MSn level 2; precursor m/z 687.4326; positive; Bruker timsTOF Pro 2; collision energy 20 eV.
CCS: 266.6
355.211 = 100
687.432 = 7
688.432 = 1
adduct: [2M+Na]+
formula: C18H28N4O2
